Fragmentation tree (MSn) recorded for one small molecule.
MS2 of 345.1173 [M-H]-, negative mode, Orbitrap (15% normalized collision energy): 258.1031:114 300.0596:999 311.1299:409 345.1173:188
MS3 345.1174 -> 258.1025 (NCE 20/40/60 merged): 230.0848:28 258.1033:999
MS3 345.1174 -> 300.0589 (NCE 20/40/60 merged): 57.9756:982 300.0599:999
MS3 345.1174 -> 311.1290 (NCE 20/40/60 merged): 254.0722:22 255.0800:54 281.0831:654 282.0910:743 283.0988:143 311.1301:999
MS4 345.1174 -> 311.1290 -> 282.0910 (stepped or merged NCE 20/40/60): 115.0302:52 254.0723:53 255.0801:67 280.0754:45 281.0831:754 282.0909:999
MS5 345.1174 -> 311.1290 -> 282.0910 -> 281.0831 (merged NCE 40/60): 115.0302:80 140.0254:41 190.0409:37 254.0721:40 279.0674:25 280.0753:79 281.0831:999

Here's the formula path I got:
C20H17N4S- -(C3H5NS)-> C17H12N3-
C20H17N4S- -(C2H7N)-> C18H10N3S-
C20H17N4S- -(H2S)-> C20H15N4- -(C2H5)-> C18H10N4- -(H)-> C18H9N4-
{"formula": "C20H18N4S", "smiles": "c1(-c2nccc3c2[nH]c2ccccc23)ccc(NC(=S)NCC)cc1", "name": "N-[4-(9H-beta-carbolin-1-yl)phenyl]-N'-ethylthiourea"}
